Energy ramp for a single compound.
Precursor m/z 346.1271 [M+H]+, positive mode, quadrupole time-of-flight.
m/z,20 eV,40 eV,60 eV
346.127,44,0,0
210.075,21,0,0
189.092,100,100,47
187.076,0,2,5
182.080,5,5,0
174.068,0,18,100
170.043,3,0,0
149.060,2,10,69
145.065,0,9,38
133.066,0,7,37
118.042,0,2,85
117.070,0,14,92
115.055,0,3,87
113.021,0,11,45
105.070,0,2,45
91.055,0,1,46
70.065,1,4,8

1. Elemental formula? C16H18F3NO4
2. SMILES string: O=C(COCC(F)(F)F)N1CCCC1c1ccc2c(c1)OCCO2
